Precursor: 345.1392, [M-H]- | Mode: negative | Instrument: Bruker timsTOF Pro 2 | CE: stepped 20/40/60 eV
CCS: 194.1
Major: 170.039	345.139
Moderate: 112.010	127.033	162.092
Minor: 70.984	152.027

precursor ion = C17H21N4O2S-
formula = C17H22N4O2S
rdbe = 9
smiles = CCCC(=O)Nc1ccc(CNC(=O)c2c(C)nsc2NC)cc1
name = N-[(4-butanamidophenyl)methyl]-3-methyl-5-(methylamino)-1,2-thiazole-4-carboxamide
